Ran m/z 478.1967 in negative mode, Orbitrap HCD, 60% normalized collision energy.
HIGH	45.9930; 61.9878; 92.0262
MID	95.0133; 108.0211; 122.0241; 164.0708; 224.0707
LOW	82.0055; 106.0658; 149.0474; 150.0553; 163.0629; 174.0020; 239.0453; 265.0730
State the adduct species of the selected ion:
[M-H]-
Enter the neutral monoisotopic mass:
479.2056
Formula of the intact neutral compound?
C26H29N3O6
Best-matching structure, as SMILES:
COC(=O)C1=C(C)NC(C)=C(C(=O)OCCN(C)Cc2ccccc2)C1c1cccc([N+](=O)[O-])c1
Identified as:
Nicardipine
